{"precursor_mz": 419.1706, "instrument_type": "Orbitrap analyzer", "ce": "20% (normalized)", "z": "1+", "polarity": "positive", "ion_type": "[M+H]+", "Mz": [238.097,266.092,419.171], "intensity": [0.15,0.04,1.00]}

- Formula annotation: C23H22N4O4
- Structure, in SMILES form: COc1ccc(OC)c(NC(=O)Cn2c(=O)n(-c3ccc(C)cc3)c3ncccc32)c1
- Title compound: N-(2,5-DIMETHOXYPHENYL)-2-[3-(4-METHYLPHENYL)-2-OXO-1H,2H,3H-IMIDAZO[4,5-B]PYRIDIN-1-YL]ACETAMIDE
